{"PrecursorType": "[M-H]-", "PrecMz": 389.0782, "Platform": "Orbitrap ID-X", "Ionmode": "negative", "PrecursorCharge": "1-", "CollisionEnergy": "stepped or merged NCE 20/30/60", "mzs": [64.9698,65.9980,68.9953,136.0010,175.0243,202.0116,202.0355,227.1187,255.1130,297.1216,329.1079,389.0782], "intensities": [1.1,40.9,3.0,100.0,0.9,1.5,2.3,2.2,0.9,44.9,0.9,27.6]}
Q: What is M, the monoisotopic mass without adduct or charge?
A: 390.0861
Q: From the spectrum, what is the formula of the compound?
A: C16H17F3N2O4S
Q: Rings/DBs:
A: 8
Q: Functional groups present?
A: sulfonamide; furan; trifluoromethyl
Q: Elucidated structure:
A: O=S(=O)(NCCC1=CCCCC1)c1ccc(-c2cc(C(F)(F)F)on2)o1
Q: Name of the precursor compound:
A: N-[2-(CYCLOHEX-1-EN-1-YL)ETHYL]-5-[5-(TRIFLUOROMETHYL)-1,2-OXAZOL-3-YL]FURAN-2-SULFONAMIDE
